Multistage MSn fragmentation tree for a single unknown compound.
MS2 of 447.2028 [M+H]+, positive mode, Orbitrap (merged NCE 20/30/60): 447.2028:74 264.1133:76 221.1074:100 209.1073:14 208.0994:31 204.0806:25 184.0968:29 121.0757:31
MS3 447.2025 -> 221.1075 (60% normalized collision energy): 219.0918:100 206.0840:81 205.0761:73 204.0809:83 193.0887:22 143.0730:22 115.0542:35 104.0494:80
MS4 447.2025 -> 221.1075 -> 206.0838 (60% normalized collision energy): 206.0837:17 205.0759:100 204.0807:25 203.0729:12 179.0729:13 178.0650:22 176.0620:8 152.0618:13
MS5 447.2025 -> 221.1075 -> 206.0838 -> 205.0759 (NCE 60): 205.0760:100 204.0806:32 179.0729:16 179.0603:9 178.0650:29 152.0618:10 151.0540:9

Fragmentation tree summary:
C25H27N4O4+ -(C10H14N2O4)-> C15H13N2+ -(CH3)-> C14H10N2+ -(H)-> C14H9N2+
FORMULA: C25H26N4O4
SMILES: c1c(NC(=O)NCC(c2cccnc2)c2c[nH]c3ccccc23)cc(OC)c(OC)c1OC
NAME: 1-[2-(1H-INDOL-3-YL)-2-(PYRIDIN-3-YL)ETHYL]-3-(3,4,5-TRIMETHOXYPHENYL)UREA
